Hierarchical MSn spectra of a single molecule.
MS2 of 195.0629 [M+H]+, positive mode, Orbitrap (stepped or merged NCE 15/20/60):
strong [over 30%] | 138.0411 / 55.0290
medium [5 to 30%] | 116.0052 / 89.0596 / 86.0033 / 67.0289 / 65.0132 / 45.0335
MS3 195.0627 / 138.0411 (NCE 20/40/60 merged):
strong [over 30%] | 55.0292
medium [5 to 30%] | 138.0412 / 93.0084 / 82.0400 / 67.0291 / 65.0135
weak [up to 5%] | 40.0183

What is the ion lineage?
C6H7N6O2+, minus C2H3NO gives C4H4N5O+
Give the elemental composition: C6H6N6O2
Connectivity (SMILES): Cn1nnc2c(C(N)=O)ncn2c1=O
What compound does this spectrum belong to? temozolomide
Producer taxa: Taiwanofungus camphoratus
